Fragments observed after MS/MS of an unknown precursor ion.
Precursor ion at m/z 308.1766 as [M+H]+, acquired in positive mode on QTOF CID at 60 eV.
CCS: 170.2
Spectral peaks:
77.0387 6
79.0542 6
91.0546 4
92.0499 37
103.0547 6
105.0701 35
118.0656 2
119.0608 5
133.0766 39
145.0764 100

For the [M+H]+ case the neutral comes to 308.1766 - 1.0073 = 307.1693 Da.
Accurate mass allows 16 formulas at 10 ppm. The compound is C19H21N3O (+2.8 ppm, 11 rings plus double bonds).
Top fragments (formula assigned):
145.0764 C9H9N2+, loss of C10H13NO
133.0766 C8H9N2+, loss of C11H13NO
105.0701 C8H9+, loss of C11H13N3O
92.0499 C6H6N+, loss of C13H16N2O
77.0387 C6H5+, loss of C13H17N3O; phenyl
Substructure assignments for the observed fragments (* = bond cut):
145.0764 *CCc1nc2ccccc2[nH]1
133.0766 *Cc1nc2ccccc2[nH]1
105.0701 *C(C)c1ccccc1
77.0387 *c1ccccc1
This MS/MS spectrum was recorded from c1cccc2[nH]c(CCNC(=O)CC(C)c3ccccc3)nc12, which has the formula C19H21N3O.
